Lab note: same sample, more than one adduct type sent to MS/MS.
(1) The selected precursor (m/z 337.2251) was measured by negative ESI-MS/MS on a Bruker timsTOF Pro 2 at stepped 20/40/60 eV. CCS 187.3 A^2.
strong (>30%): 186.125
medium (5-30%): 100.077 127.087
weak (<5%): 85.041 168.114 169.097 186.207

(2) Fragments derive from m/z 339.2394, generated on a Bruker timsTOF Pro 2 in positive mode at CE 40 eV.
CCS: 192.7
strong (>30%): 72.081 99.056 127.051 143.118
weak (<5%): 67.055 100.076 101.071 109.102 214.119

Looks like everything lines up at 338.2324 from 337.2251 as [M-H]-; 338.2321 from 339.2394 as [M+H]+ neutral.
What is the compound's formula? C17H30N4O3. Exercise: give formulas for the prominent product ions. from the [M-H]- precursor, 186.125 C8H16N3O2-; 127.087 C6H11N2O-; 100.077 C5H10NO-. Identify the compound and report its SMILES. CC(C)NC(=O)CN(C)CC(=O)NC(=O)NCCC1=CCCCC1.
